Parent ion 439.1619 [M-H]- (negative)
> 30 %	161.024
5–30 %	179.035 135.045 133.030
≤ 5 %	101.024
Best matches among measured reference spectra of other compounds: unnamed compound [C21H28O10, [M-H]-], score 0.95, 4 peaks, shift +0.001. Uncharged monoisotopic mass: 440.1682. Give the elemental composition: C21H28O10. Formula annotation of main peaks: 179.035 C9H7O4-; 161.024 C9H5O3-; 135.045 C8H7O2-; 133.030 C8H5O2-. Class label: Phenylpropanoids and polyketides > Cinnamic acids and derivatives > Hydroxycinnamic acids and derivatives. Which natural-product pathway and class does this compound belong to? Shikimates and Phenylpropanoids; Phenylpropanoids (C6-C3). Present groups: ester, phenol, alcohol, glycoside, benzene ring. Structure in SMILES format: O=C(C=Cc1ccc(O)c(O)c1)OC1C(OC2CCCCC2O)OC(CO)C(O)C1O. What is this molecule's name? Grandidentoside. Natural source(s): Populus grandidentata. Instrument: Orbitrap ID-X. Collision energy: NCE 45.
